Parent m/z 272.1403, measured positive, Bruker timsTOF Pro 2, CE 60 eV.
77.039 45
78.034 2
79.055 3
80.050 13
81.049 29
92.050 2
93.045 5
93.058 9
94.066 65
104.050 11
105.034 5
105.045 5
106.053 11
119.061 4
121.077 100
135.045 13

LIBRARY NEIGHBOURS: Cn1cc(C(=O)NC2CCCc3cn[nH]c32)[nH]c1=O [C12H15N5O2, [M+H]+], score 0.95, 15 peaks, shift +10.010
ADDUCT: [M+H]+
CANDIDATE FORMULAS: C7H19ClFN7O (+2.4 ppm), C15H17N3O2 (+3.5 ppm), C9H19F2N3O4 (-4.9 ppm); 19 CHNOPSFCl formulas within 10 ppm
FORMULA: C15H17N3O2
PRECURSOR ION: C15H18N3O2+
FRAGMENTS: 135.045 C8H7O2+; 121.077 C7H9N2+; 94.066 C6H8N+; 80.050 C5H6N+; 77.039 C6H5+
RDBE: 9
SMILES: c1cc(CNC2CCCc3cn[nH]c32)c2c(c1)OCO2
NAME: N-[(1,3-dioxaindan-4-yl)methyl]-4,5,6,7-tetrahydro-1H-indazol-7-amine
